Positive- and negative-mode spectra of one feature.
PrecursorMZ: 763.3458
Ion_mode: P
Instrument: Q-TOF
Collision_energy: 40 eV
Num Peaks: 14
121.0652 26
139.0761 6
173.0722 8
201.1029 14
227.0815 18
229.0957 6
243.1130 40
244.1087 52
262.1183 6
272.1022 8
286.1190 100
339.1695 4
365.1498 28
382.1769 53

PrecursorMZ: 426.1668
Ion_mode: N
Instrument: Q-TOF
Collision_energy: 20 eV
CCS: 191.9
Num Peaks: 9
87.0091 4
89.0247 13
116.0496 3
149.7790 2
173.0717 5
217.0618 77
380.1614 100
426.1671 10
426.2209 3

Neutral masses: 381.1693 from 763.3458 as [2M+H]+, 381.1686 from 426.1668 as [M+HCOO]-.
Chemical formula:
C21H23N3O4
Fragmentation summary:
from the [2M+H]+ precursor, 382.1769 C21H24N3O4+, 365.1498 C21H21N2O4+, 286.1190 C15H16N3O3+, 244.1087 C13H14N3O2+, 243.1130 C14H15N2O2+
Connectivity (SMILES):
CCc1ccc(C2COCCN2C(=O)Cn2cc(C(N)=O)c3ccccc32)o1
